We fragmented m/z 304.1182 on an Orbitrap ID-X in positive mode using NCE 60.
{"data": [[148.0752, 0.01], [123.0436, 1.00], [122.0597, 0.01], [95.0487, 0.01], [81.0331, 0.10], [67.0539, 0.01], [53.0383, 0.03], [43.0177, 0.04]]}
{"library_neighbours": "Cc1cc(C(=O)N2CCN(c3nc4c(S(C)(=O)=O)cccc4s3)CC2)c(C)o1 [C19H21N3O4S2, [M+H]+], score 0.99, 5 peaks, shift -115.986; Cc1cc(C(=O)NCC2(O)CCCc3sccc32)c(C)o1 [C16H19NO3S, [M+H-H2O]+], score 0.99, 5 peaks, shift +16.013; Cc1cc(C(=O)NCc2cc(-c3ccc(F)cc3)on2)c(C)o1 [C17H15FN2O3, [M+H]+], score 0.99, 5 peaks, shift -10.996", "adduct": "[M+H]+", "candidate_formulas": "C16H17NO5 (+0.8 ppm), C9H14F5N5O (-3.1 ppm), C11H18ClN5O3 (+3.7 ppm); 18 CHNOPSFCl formulas within 5 ppm", "formula": "C16H17NO5", "precursor_ion": "C16H18NO5+", "fragments": "123.0436 C7H7O2+; 81.0331 C5H5O+; 53.0383 C4H5+; 43.0177 C2H3O+", "smiles": "Cc1cc(C(=O)N2CC(Oc3cc(C)oc(=O)c3)C2)c(C)o1"}
